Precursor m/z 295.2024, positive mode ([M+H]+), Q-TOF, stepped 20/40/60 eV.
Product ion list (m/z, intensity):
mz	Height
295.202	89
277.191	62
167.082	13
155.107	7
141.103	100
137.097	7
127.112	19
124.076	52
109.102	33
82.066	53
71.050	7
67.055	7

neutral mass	294.1943
precursor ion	C16H27N2O3+
fragments	277.191 C16H25N2O2+; 141.103 C7H13N2O+; 124.076 C7H10NO+; 109.102 C8H13+; 82.066 C5H8N+
neutral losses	H2O (water) to 277.191
formula	C16H26N2O3
smiles	Cc1noc(C)c1CCNC(=O)C1CCCOC1C(C)C
